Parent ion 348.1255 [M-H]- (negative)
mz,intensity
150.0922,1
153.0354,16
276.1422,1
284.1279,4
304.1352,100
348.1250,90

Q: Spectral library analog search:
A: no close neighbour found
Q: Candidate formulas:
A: C18H20FNO5 (+0.6 ppm), C11H17F6N5O (-2.7 ppm), C11H23ClF3N5S (+3.7 ppm), C16H28ClNOS2 (+7.7 ppm); 68 CHNOPSFCl formulas within 10 ppm
Q: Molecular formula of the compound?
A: C18H20FNO5
Q: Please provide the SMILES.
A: COC(=O)c1cc(F)cc(C(=O)N2C(C(=O)O)CC3CCCCC32)c1
Q: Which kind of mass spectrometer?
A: Bruker timsTOF Pro 2
Q: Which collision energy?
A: 20 eV
Q: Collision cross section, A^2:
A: 194.5
